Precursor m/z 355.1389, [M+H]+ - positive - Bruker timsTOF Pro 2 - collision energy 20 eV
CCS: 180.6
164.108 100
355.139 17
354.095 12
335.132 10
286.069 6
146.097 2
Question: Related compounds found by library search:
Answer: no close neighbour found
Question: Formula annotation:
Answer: C16H17F3N4O2
Question: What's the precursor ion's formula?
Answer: C16H18F3N4O2+
Question: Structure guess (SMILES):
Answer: n1c(C(F)(F)F)c(NC(=O)N2CCOC(c3ccccc3)C2)cn1C
